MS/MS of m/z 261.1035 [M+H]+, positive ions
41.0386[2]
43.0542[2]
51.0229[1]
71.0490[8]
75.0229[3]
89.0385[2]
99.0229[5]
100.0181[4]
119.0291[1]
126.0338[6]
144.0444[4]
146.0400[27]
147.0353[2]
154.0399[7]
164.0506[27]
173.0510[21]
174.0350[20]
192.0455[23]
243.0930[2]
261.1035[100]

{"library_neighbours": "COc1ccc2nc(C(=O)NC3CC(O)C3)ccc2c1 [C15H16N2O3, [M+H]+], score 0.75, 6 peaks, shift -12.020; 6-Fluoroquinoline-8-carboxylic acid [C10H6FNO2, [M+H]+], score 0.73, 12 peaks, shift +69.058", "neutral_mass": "260.0961", "formula": "C14H13FN2O2", "fragments": "174.0350 C10H5FNO+; 173.0510 C10H6FN2+; 146.0400 C9H5FN+", "groups": "amide, benzene ring, pyridine, aryl fluoride", "smiles": "O=C(NC1CCOC1)c1cc(F)cc2cccnc12", "instrument": "Orbitrap ID-X, MSn scans merged into one pseudo-MS2", "collision_energy": "NCE 15/20/30/40/60 merged"}
